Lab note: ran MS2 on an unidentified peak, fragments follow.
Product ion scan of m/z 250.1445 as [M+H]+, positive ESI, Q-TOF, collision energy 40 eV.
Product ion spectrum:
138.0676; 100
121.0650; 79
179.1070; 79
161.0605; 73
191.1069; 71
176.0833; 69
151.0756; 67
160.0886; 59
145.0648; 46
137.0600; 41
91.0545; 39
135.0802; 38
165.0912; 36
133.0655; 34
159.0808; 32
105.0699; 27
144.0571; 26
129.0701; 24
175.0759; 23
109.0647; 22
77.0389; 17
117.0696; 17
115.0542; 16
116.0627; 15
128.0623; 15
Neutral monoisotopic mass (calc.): 249.1365
Molecular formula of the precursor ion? C14H20NO3+
MS2 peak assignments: 191.1069 C12H15O2+; 179.1070 C11H15O2+; 176.0833 C11H12O2+; 161.0605 C10H9O2+; 160.0886 C11H12O+; 151.0756 C9H11O2+; 138.0676 C8H10O2+; 121.0650 C8H9O+
What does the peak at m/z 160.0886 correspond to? C11H12O+
Anything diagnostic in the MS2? 91.0545 = benzyl/tropylium
Neutral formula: C14H19NO3
double_bond_equivalents: 6
Which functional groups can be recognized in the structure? amide; methoxy; benzene ring; pyrrolidine
Resolved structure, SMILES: COc1cc(OC)cc(C2CCN(C(C)=O)C2)c1
